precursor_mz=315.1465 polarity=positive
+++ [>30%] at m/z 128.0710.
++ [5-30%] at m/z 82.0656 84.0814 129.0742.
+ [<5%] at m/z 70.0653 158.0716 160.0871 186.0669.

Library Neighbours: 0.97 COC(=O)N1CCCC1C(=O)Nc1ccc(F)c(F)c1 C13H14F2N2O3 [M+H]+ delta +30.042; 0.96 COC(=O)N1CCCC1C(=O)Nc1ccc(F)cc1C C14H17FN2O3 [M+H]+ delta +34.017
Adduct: [M+H]+
Candidate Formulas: C14H23N2O4P (-1.0 ppm), C16H18N4O3 (+4.2 ppm), C14H28Cl2O3 (-7.4 ppm), C11H27ClN4S2 (+8.5 ppm), C15H22O7 (+8.5 ppm); 40 CHNOPSFCl formulas within 10 ppm
Formula: C16H18N4O3
Fragments: 128.0710 C6H10NO2+, 84.0814 C5H10N+, 82.0656 C5H8N+
Rdbe: 10
Smiles: COC(=O)N1CCCC1C(=O)Nc1ccc(-c2cc[nH]n2)cc1
Instrument: Bruker timsTOF Pro 2
Collision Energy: 40 eV
